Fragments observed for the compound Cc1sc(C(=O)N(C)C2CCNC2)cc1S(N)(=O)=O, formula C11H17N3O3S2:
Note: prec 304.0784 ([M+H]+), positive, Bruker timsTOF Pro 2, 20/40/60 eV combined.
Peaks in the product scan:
94.9956:28;122.9908:3;138.9859:2;157.9498:3;158.9573:4;186.9528:25;203.9793:62;276.0483:3;304.0794:100
CCS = 176.0
